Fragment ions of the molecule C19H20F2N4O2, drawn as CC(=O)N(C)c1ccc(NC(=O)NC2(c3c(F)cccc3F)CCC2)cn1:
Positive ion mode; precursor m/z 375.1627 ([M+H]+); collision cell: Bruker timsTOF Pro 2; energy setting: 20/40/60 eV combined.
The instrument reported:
109.0639|9
122.0717|3 C6H8N3+
124.0874|15 C6H10N3+
127.0359|44 C7H5F2+
135.0431|17
139.0357|4 C8H5F2+
148.0517|3
150.0668|100
166.0981|3
167.0672|23 C10H9F2+
167.0931|8 C7H11N4O+
192.0772|55 C9H10N3O2+
209.1038|17 C9H13N4O2+
375.1637|93 C19H21F2N4O2+
